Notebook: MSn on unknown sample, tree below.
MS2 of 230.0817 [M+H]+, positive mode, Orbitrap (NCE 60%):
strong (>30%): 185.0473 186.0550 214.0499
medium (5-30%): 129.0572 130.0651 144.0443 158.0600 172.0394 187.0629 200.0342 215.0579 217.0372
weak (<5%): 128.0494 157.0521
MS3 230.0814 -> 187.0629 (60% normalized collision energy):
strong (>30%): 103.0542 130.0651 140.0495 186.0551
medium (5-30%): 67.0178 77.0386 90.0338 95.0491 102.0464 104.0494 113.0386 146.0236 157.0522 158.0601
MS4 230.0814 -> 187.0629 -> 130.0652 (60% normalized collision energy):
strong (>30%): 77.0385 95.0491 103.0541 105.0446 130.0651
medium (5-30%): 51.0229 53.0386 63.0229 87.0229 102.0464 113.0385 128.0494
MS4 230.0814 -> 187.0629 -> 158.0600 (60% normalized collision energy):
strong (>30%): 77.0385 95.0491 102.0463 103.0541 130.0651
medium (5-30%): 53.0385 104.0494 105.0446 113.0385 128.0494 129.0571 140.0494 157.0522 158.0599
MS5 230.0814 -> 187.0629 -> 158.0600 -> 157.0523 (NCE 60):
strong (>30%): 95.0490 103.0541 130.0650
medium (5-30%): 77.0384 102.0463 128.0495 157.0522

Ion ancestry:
C13H12NO3+ -(C2H3O)-> C11H9NO2+ -(CHO)-> C10H8NO+ -(H)-> C10H7NO+
Which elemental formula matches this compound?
C13H11NO3
State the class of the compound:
Quinolines and derivatives / Furanoquinolines
Compound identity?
Pteleine
Write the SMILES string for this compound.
c12ccoc1nc1ccc(OC)cc1c2OC
